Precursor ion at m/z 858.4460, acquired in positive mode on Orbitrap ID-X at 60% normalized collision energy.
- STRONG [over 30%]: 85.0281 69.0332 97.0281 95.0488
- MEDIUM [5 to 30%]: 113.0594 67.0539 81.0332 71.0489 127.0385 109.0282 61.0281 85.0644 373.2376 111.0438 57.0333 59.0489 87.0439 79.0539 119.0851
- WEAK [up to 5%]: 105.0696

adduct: [M+NH4]+
neutral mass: 840.4144
formula: C42H64O17
smiles: COC1CC(OC2CCC3(C)C(CCC45CCC(C6=CC(=O)OC6)C(C)(CCC43)C5=O)C2)OC(C)C1OC1OC(COC2OC(CO)C(O)C(O)C2O)C(O)C(O)C1O
